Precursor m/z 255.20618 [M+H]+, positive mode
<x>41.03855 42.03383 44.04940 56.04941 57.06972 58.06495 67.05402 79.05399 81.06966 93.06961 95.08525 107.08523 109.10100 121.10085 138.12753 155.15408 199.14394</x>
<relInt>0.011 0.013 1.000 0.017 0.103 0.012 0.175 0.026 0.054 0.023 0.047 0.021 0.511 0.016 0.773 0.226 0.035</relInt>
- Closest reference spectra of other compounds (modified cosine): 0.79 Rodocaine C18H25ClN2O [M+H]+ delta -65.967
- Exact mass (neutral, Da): 254.1994
- Anyone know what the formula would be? C14H26N2O2
- Which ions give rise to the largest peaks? 138.12753 C9H16N+, 109.10100 C8H13+, 44.04940 C2H6N+
- Telltale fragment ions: 57.06972 = butyl cation
- What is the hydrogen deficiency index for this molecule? 3
- Which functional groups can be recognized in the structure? secondary amine, carbamate, piperidine
- Best-matching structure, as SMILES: CC(C)(C)OC(=O)NC1CCCC12CCNCC2
- Which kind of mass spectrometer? Orbitrap ID-X
- Energy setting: 60% (normalized)
